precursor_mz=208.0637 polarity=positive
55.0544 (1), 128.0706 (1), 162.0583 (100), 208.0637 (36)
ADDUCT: [M+H]+
NEUTRAL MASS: 207.0565
FORMULA: C7H13NO4S
PRECURSOR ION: C7H14NO4S+
NEUTRAL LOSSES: CH2O2 (formic acid (or H2O + CO)) to 162.0583
GROUPS: carboxylic acid; sulfone; tertiary amine
SMILES: CN(CC(=O)O)C1CCS(=O)(=O)C1
INSTRUMENT: Orbitrap ID-X
COLLISION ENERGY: NCE 20%
